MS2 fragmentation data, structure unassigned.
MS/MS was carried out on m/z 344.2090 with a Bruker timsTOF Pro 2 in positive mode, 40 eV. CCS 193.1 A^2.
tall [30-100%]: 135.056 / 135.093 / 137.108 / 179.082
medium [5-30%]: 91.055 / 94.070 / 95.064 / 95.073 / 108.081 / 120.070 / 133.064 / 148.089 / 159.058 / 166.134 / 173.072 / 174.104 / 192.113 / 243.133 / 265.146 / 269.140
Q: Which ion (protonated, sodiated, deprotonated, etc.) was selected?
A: [M+H]+
Q: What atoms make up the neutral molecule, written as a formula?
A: C18H25N5O2
Q: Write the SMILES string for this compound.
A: CC1Cc2c(C(=O)N(C)Cc3cnc(C(C)C)nc3)n[nH]c2C(C)O1
